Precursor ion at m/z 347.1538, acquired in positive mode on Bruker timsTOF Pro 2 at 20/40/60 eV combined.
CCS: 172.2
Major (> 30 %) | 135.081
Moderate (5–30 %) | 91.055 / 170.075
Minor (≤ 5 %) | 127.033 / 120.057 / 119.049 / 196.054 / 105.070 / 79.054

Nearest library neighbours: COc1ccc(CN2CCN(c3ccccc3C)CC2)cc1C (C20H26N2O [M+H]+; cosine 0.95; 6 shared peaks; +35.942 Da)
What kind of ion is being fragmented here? [M+H]+
Determine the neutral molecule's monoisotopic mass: 346.1463
Provide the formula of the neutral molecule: C17H22N4O2S
Is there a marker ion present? 91.055 = benzyl/tropylium
Q: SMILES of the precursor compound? COc1ccc(CNC(=O)N2CCN(c3nccs3)CC2)cc1C
